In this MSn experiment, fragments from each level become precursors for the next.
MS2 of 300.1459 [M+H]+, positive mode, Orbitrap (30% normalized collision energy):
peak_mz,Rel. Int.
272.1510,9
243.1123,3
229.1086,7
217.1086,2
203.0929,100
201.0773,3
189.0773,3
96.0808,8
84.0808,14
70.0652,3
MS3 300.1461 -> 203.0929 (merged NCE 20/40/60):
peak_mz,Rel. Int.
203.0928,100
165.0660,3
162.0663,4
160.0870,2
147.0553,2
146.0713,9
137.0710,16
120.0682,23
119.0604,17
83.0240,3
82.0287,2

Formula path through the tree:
C15H18N5O2+ -(C5H7NO)-> C10H11N4O+
Molecular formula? C15H17N5O2. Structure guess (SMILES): Cc1noc(-c2ccc(N3CCN(C4CC4)C(=O)C3)nc2)n1.
